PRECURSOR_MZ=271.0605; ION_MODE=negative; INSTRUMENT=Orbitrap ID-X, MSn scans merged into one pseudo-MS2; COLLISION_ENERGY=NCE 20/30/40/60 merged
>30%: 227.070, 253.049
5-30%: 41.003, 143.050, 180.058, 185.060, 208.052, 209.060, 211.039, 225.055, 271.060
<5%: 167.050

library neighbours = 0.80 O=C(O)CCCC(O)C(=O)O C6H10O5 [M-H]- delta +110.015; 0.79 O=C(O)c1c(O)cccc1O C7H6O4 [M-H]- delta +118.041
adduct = [M-H]-
neutral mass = 272.0685
formula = C15H12O5
rdbe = 10
class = Benzenoids > Benzene and substituted derivatives > Benzoic acids and derivatives
np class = Shikimates and Phenylpropanoids / Coumarins
name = (3R)-6,8-dihydroxy-3-(4-hydroxyphenyl)-3,4-dihydroisochromen-1-one
smiles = c1c(O)cc(O)c2c1CC(c1ccc(O)cc1)OC2=O
main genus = Hydrangea
